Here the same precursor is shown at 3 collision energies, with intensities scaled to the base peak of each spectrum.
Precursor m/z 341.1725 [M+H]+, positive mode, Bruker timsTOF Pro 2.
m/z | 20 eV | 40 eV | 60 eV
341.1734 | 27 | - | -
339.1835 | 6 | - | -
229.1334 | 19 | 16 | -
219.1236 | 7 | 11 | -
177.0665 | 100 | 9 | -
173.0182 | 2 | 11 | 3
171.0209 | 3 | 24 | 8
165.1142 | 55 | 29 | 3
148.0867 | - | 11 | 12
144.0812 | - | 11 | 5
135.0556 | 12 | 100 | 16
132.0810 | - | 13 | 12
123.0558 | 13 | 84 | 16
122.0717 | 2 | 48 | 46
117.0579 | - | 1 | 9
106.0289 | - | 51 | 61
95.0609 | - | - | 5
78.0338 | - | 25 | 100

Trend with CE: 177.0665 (C9H9N2O2+) dominant early, 78.0338 (C5H4N+) dominant late.
FRAGMENTS: 219.1236 C11H15N4O+; 177.0665 C9H9N2O2+; 165.1142 C8H13N4+; 148.0867 C8H10N3+; 135.0556 C7H7N2O+; 123.0558 C6H7N2O+; 122.0717 C6H8N3+; 106.0289 C6H4NO+
FORMULA: C17H20N6O2
SMILES: O=C(NCCC(=O)N1CCN(c2ncccn2)CC1)c1ccccn1
NAME: N-{3-oxo-3-[4-(pyrimidin-2-yl)piperazin-1-yl]propyl}pyridine-2-carboxamide
